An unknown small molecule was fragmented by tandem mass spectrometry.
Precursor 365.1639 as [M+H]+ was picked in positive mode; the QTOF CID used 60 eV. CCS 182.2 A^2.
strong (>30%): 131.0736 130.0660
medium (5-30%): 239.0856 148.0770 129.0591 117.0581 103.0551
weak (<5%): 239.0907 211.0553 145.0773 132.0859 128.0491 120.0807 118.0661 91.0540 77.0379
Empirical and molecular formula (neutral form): C17H24N4O3S
Proposed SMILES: CCCCc1noc(CN2CCc3ccc(S(=O)(=O)NCC)cc32)n1
